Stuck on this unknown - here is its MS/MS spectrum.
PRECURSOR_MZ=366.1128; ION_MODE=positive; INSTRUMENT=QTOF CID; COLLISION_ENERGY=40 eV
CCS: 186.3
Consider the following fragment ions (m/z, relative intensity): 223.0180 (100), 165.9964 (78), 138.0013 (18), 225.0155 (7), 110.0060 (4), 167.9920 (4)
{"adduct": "[M+H]+", "formula": "C16H19N3O5S", "groups": "ester; amide; methoxy; piperidine; thiophene; pyrimidine", "smiles": "c1(C(=O)N2CCC(C(=O)OC)CC2)cc2c(=O)n(C)c(=O)n(C)c2s1", "name": "methyl 1-(1,3-dimethyl-2,4-dioxo-1,2,3,4-tetrahydrothieno[2,3-d]pyrimidine-6-carbonyl)piperidine-4-carboxylate"}
